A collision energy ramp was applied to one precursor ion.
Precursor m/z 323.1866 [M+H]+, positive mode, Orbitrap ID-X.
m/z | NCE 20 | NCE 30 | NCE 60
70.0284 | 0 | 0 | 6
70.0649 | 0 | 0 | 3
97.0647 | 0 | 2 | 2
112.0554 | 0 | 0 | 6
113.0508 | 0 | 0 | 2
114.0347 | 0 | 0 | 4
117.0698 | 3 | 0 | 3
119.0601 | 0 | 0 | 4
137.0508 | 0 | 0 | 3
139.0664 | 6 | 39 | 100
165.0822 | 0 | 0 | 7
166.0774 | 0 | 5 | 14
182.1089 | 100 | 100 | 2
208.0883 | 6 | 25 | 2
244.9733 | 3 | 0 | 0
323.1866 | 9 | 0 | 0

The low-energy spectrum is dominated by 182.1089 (C9H13FN3+), the high-energy spectrum by 139.0664 (C7H8FN2+).
FRAGMENTS	208.0883 C10H11FN3O+; 182.1089 C9H13FN3+; 166.0774 C8H9FN3+; 139.0664 C7H8FN2+
FORMULA	C16H23FN4O2
SMILES	CC1(CNC(=O)N2CCN(c3ncccc3F)CC2)CCOC1
